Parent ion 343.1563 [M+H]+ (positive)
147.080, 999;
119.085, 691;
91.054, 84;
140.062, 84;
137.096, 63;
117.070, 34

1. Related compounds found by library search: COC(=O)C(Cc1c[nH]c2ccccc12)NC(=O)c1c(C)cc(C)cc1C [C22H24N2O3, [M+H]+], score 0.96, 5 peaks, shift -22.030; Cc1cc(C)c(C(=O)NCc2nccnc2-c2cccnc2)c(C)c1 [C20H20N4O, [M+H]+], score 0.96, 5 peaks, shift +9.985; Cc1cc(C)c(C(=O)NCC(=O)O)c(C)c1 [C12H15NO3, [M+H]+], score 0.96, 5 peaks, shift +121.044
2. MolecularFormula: C18H19FN4O2
3. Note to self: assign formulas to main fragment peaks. 147.080 C10H11O+, 140.062 C6H7FN3+, 119.085 C9H11+, 117.070 C9H9+
4. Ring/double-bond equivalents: 11
5. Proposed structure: Cc1cc(C)c(C(=O)N2CCN(c3ncc(F)cn3)C(=O)C2)c(C)c1
6. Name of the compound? 1-(5-Fluoropyrimidin-2-yl)-4-(2,4,6-trimethylbenzoyl)piperazin-2-one
7. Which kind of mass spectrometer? Orbitrap ID-X
8. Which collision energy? NCE 60
